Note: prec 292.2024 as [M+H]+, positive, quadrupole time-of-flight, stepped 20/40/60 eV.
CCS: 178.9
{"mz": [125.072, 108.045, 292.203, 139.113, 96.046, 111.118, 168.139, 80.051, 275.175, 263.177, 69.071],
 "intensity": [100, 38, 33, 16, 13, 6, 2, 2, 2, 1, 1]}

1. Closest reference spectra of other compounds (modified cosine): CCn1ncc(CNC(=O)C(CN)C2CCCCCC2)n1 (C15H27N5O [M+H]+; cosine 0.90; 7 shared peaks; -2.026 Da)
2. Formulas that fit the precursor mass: C9H25N9S (-0.8 ppm), C16H25N3O2 (+1.5 ppm), C14H30NO3P (-4.1 ppm), C15H30ClNO2 (-4.8 ppm); 8 CHNOPSFCl formulas within 10 ppm
3. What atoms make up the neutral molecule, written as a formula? C16H25N3O2
4. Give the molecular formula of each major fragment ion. 139.113 C9H15O+; 125.072 C6H9N2O+; 108.045 C6H6NO+
5. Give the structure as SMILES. NCC(C(=O)NCc1cncc(O)c1)C1CCCCCC1
